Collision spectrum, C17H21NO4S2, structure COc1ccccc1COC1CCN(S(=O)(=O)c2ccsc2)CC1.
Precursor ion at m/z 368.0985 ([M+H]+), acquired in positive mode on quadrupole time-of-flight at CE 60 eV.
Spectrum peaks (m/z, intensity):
1) x=65.038; h=44; annotation=C5H5+
2) x=68.049; h=96; annotation=C4H6N+
3) x=77.038; h=84; annotation=C6H5+
4) x=82.065; h=249; annotation=C5H8N+
5) x=82.995; h=51; annotation=C4H3S+
6) x=84.081; h=318; annotation=C5H10N+
7) x=91.054; h=999; annotation=C7H7+
8) x=95.049; h=50; annotation=C6H7O+
9) x=97.011; h=105
10) x=100.076; h=73; annotation=C5H10NO+
11) x=121.065; h=87; annotation=C8H9O+
12) x=123.044; h=54; annotation=C7H7O2+
13) x=171.027; h=82
14) x=177.990; h=44
15) x=187.022; h=100
16) x=205.986; h=63
CCS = 179.1
